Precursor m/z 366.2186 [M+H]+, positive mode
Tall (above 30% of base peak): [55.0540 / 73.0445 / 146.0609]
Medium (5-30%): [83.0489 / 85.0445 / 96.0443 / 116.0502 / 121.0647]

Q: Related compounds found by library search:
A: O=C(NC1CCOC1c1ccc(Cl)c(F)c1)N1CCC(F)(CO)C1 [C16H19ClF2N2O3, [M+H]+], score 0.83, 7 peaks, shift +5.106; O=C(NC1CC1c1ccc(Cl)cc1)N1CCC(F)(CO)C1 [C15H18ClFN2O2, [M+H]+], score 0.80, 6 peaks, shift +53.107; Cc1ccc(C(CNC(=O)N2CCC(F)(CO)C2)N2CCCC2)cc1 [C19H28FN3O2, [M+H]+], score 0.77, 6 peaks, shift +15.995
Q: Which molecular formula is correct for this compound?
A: C19H28FN3O3
Q: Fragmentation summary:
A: 146.0609 C6H9FNO2+; 121.0647 C8H9O+; 116.0502 C5H7FNO+; 96.0443 C5H6NO+; 85.0445 C5H6F+; 83.0489 C5H7O+; 73.0445 C4H6F+; 55.0540 C4H7+
Q: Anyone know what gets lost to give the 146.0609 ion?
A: C13H20N2O
Q: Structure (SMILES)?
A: COc1ccccc1C(CNC(=O)N1CCC(F)(CO)C1)N1CCCC1
Q: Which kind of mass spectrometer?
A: Orbitrap ID-X
Q: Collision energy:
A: 60% (normalized)
